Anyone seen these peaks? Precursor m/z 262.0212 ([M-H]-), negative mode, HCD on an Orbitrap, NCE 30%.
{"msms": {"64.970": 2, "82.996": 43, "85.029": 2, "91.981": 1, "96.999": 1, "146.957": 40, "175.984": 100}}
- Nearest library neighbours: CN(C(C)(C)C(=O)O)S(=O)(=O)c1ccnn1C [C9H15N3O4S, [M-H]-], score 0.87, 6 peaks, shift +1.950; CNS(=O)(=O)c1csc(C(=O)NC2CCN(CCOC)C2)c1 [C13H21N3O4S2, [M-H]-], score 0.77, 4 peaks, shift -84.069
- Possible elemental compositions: C9H13NO4S2 (-0.5 ppm), C6H11F2NO6S (+3.7 ppm), C9H8ClF2N3O2 (+4.4 ppm); 18 CHNOPSFCl formulas within 5 ppm
- What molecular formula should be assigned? C9H13NO4S2
- SMILES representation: CN(C(C)(C)C(=O)O)S(=O)(=O)c1cccs1
